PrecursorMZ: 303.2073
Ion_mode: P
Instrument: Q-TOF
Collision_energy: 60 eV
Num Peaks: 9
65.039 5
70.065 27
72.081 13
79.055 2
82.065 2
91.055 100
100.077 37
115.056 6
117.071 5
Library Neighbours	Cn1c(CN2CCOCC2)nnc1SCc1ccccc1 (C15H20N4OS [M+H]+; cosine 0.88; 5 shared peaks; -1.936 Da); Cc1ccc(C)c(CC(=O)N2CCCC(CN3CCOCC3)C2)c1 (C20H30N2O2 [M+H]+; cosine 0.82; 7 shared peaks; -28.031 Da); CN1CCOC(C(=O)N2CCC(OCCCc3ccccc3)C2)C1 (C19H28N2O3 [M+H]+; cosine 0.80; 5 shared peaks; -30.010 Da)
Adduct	[M+H]+
Neutral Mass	302.1994
Candidate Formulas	C18H26N2O2 (+2.0 ppm), C16H31O3P (-3.5 ppm), C17H31ClO2 (-4.1 ppm), C13H26F4N2O (+6.3 ppm), C11H23FN8O (+7.1 ppm); 10 CHNOPSFCl formulas within 10 ppm
Formula	C18H26N2O2
Diagnostic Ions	100.077 = methylene-morpholinium; 91.055 = benzyl/tropylium
Smiles	c1ccccc1CC1(CNC(=O)C2CN(C)CCO2)CCC1
